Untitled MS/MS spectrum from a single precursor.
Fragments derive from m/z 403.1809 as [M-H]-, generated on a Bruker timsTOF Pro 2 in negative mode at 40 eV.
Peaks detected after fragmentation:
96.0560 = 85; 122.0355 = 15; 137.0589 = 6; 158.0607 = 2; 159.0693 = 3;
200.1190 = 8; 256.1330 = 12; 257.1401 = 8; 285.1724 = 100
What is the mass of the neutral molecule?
404.1882
Which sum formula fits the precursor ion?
C20H27N4O3S-
Fragment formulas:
285.1724 C16H21N4O-, 122.0355 C5H4N3O-, 96.0560 C4H6N3-
What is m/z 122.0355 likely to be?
C5H4N3O-
Seeing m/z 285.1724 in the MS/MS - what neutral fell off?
C4H6O2S
Which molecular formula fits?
C20H28N4O3S
Double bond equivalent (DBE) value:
9
Structural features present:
amide; sulfone; aniline nitrogen; benzene ring; pyrazole
Putative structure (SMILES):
c1c(C)nn(C2CCS(=O)(=O)C2)c1NC(=O)CN(CC)c1ccc(C)cc1C
